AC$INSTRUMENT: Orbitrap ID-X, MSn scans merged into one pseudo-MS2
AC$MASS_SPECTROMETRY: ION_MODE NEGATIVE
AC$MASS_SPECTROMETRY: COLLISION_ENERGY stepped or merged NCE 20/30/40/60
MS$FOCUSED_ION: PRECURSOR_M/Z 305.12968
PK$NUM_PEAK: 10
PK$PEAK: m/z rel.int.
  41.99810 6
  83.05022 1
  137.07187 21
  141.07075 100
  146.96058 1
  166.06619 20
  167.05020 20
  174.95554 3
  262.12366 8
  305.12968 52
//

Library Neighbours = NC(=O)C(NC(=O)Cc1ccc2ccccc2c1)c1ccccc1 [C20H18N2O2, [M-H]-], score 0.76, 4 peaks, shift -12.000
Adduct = [M-H]-
Formula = C19H18N2O2
Smiles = O=C(Cc1cccc2ccccc12)Nc1onc2c1CCCC2
